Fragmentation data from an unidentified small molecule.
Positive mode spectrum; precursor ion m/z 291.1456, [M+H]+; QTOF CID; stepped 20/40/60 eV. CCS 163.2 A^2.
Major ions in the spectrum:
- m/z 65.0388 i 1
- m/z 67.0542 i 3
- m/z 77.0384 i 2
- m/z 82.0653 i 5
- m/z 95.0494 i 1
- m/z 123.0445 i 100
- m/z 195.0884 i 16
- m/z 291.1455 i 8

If [M+H]+ is correct, the neutral compound is 291.1456 - 1.0073 = 290.1383 Da.
For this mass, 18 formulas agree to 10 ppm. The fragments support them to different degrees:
C14H18N4O3 +1.5 ppm, 100%
C11H19FN4O4 -2.4 ppm, 100%
C12H23N2O4P -4.2 ppm, 100%
Rather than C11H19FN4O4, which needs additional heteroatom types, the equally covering C14H18N4O3 is selected (+1.5 ppm, RDBE 8).
Reading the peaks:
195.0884 C8H11N4O2+, loss of C6H8O
123.0445 C7H7O2+, loss of C7H12N4O
82.0653 C5H8N+, loss of C9H11N3O3
Likely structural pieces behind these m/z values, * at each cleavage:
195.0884 *C(=O)N1CCC(O)(Cn2ccnn2)C1
123.0445 *C(=O)c1oc(C)cc1C
Hit: 1-(3,5-dimethylfuran-2-carbonyl)-3-[(1H-1,2,3-triazol-1-yl)methyl]pyrrolidin-3-ol, C14H18N4O3, Cc1cc(C)c(C(=O)N2CCC(O)(Cn3ccnn3)C2)o1
